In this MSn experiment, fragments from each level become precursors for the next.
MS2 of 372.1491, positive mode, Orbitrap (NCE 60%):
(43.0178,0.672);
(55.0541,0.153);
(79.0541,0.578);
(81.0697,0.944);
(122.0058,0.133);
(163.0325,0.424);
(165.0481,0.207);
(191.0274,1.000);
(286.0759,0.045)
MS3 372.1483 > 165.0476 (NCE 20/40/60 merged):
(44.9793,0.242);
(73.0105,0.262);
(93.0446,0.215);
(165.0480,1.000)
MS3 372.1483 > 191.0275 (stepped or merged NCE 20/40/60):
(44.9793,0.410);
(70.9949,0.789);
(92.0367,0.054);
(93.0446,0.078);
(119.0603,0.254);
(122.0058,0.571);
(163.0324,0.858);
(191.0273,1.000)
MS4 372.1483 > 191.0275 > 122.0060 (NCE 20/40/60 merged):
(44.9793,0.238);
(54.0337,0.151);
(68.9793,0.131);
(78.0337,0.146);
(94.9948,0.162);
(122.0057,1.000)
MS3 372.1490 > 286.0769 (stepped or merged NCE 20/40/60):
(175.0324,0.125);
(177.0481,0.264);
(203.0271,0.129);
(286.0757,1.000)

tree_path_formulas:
C18H22N5O2S+ -(C10H13N3O2)-> C8H9N2S+
C18H22N5O2S+ -(C9H15N3O)-> C9H7N2OS+
C18H22N5O2S+ -(C5H10O)-> C13H12N5OS+
{"adduct": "[M+H]+", "formula": "C18H21N5O2S", "smiles": "c1(NC(=O)c2sc(-n3cccc3)nc2C)cnn(CC2CCCCO2)c1"}
